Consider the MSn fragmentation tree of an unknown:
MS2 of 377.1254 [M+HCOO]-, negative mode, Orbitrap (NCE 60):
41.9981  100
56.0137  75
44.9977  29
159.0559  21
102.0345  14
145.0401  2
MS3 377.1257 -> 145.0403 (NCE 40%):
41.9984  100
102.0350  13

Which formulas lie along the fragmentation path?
C20H17N4O4- -(C12H12N2O3)-> C8H5N2O-
Composition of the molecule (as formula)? C19H16N4O2. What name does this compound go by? 3-cyano-N-[1-(3-phenyl-1,2,4-oxadiazol-5-yl)propan-2-yl]benzamide. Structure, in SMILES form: o1nc(-c2ccccc2)nc1CC(C)NC(=O)c1cccc(C#N)c1.
